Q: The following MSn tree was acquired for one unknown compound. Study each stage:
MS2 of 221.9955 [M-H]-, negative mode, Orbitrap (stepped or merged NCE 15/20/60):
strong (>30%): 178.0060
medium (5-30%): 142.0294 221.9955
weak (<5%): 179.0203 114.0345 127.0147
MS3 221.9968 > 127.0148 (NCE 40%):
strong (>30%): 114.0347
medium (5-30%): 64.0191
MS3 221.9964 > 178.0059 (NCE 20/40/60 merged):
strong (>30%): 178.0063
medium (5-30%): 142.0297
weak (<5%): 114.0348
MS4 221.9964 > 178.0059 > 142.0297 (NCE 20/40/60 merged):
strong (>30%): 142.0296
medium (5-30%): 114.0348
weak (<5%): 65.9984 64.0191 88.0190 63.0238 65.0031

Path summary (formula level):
C10H5ClNO3- -(CO2)-> C9H5ClNO- -(ClH)-> C9H4NO-
1. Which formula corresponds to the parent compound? C10H6ClNO3
2. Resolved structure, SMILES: O=C(O)c1cc(=O)c2ccc(Cl)cc2[nH]1
3. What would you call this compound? 7-Chlorokynurenic acid
